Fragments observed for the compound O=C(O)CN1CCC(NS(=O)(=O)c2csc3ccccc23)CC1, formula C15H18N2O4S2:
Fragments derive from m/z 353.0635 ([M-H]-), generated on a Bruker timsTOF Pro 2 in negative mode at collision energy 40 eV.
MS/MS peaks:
ions = {63.9631: 12, 64.9709: 11, 111.0926: 8, 133.0116: 100, 147.0148: 6, 188.0530: 10, 196.9728: 12, 200.0565: 4, 202.0687: 15, 211.9848: 64, 245.1109: 7}
